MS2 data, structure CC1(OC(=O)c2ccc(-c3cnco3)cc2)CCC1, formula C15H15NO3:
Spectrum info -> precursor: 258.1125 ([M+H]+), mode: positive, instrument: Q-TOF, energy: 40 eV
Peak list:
big peaks (above 30% of base peak) at m/z 91.0546 107.0496 135.0446 190.0505.
mid-size peaks (5-30%) at m/z 103.0544 116.0498 117.0573 118.0648 144.0446 147.0442 149.0238 162.0556.
